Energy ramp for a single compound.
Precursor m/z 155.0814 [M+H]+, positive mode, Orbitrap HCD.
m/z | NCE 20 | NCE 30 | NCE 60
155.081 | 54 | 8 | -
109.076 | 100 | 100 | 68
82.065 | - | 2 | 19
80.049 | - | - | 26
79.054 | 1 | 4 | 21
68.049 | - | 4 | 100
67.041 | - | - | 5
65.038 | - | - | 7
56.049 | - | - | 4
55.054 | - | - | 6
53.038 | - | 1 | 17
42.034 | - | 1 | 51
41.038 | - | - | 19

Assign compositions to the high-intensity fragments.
109.076 C6H9N2+; 80.049 C5H6N+
What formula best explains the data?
C7H10N2O2
Compound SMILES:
Cc1cc(C)n(CC(=O)O)n1
